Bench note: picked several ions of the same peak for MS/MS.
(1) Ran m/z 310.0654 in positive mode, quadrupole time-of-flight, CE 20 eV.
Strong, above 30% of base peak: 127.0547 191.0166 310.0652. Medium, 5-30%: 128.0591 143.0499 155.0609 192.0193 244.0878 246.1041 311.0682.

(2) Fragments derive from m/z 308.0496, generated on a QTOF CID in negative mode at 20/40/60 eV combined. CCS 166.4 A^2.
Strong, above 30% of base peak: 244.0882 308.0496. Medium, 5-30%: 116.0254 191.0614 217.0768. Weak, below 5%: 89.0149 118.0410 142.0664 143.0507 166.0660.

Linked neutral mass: 309.0581 from 310.0654 as [M+H]+; 309.0569 from 308.0496 as [M-H]-
Formula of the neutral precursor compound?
C16H11N3O2S
Fragment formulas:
from the [M+H]+ precursor, 191.0166 C10H7O2S+; 127.0547 C10H7+
Translate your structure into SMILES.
N#Cc1cccnc1NS(=O)(=O)c1cccc2ccccc12
Record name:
N-(3-cyanopyridin-2-yl)naphthalene-1-sulfonamide
